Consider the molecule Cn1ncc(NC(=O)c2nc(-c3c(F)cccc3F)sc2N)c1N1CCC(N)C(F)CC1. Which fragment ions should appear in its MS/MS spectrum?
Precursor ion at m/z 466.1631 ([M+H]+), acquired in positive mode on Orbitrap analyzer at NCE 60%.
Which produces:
m/z,norm. int.
71.9900,37.2
96.0554,10.9
99.9849,100.0
108.0554,8.9
110.0711,11.7
116.0869,9.0
139.0977,18.6
183.1042,28.1
191.1291,17.7
211.1354,9.4
228.1623,10.4
257.0192,63.5
